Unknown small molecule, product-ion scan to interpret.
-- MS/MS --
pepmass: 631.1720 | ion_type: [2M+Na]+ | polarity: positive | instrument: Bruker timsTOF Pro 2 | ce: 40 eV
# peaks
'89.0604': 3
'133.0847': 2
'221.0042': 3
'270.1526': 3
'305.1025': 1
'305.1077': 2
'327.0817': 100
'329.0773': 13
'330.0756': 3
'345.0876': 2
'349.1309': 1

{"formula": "C12H20N2O3S2", "smiles": "CNS(=O)(=O)c1csc(C(=O)NC(C)C(C)(C)C)c1"}
